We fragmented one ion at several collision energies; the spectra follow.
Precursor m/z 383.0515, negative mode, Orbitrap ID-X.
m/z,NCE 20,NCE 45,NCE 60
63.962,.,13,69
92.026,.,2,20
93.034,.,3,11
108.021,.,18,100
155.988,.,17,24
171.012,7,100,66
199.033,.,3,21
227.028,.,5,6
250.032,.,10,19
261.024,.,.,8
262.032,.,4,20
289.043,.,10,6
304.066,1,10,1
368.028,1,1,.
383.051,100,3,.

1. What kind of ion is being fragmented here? [M-H]-
2. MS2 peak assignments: 199.033 C11H7N2S-, 171.012 C7H7O3S-, 155.988 C6H4O3S-, 93.034 C6H5O-, 92.026 C6H4O-, 63.962 O2S-
3. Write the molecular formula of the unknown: C19H16N2O3S2
4. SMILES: COc1ccc(S(=O)(=O)Nc2cc(-c3csc(C#N)c3)ccc2C)cc1
